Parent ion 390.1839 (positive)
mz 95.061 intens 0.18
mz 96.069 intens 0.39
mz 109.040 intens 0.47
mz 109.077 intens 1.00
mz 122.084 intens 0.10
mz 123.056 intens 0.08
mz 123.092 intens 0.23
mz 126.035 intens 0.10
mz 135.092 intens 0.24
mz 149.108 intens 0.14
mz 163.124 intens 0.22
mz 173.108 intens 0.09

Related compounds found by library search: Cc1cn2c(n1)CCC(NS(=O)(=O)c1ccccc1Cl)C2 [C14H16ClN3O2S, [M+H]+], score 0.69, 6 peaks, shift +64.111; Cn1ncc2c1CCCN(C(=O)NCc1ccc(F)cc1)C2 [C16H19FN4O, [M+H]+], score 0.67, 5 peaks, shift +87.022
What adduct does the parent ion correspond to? [M+H]+
What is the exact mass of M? 389.1751
Which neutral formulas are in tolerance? C20H24FN3O4 (+4.0 ppm), C15H33ClFN3OS2 (+7.4 ppm), C15H33FNO5PS (-9.0 ppm); 91 CHNOPSFCl formulas within 10 ppm
What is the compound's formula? C20H24FN3O4
Product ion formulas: 135.092 C8H11N2+, 123.092 C7H11N2+, 109.040 C5H5N2O+, 96.069 C5H8N2+, 95.061 C5H7N2+
Determine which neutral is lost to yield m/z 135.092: C12H14FNO4
What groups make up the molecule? carboxylic acid; amide; benzene ring; pyrazole; aryl fluoride
Q: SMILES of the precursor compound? CC(Oc1ccc(NC(=O)c2cn(C)nc2C2CCCCC2)cc1F)C(=O)O
Record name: 2-[4-(3-cyclohexyl-1-methyl-1H-pyrazole-4-amido)-2-fluorophenoxy]propanoic acid
Instrument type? Bruker timsTOF Pro 2
CE: 60 eV
